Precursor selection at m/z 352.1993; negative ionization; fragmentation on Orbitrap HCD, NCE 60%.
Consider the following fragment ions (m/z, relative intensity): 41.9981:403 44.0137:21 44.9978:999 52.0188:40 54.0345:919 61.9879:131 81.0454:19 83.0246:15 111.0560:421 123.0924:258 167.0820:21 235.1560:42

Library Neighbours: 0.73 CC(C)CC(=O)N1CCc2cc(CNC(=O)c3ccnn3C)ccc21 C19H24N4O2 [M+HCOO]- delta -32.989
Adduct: [M+HCOO]-
Formula: C15H25N5O2
Fragments: 235.1560 C12H19N4O-; 123.0924 C7H11N2-; 111.0560 C5H7N2O-; 54.0345 C3H4N-; 41.9981 CNO-
Diagnostic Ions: 41.9981 = cyanate
Groups: amide, urea, pyrrolidine, pyrazole
Smiles: CCNC(=O)N1CCC(NC(=O)c2cc(C(C)C)nn2C)C1
